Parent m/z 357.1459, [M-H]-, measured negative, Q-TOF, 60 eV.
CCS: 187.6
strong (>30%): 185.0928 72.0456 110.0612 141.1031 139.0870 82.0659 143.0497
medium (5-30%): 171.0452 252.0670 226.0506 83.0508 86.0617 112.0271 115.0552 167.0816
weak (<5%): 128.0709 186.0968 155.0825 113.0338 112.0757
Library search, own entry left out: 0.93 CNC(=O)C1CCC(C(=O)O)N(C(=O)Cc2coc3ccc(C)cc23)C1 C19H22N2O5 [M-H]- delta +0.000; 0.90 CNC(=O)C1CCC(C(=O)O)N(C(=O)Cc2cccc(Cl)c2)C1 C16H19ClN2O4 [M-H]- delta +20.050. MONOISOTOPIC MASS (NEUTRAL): 358.1529. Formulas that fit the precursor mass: C19H22N2O5 (+0.9 ppm), C22H21F3O (-3.6 ppm), C19H23ClN4O (-8.0 ppm), C13H20F2N8S (+9.0 ppm); 77 CHNOPSFCl formulas within 10 ppm. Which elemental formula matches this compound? C19H22N2O5. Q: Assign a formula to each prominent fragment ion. 185.0928 C8H13N2O3-; 171.0452 C11H7O2-; 143.0497 C10H7O-; 141.1031 C7H13N2O-; 139.0870 C7H11N2O-; 110.0612 C6H8NO-; 82.0659 C5H8N-; 72.0456 C3H6NO-. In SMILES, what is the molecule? CNC(=O)C1CCC(C(=O)O)N(C(=O)Cc2coc3cc(C)ccc23)C1.
